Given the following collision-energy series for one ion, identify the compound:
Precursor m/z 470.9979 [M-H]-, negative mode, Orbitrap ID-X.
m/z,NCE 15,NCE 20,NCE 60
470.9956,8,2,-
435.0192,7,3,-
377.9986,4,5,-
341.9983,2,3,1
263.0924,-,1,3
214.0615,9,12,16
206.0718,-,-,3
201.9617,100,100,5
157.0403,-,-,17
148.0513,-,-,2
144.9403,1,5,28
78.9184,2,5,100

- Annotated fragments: 214.0615 C11H8N3O2-; 157.0403 C9H5N2O-; 144.9403 C3H2BrN2-; 78.9184 Br-
- Formula: C19H14BrClN6O2
- Deduced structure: CNC(=O)c1cc(C#N)cc(C)c1NC(=O)c1cc(Br)nn1-c1ncccc1Cl
- Any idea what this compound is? Cyantraniliprole
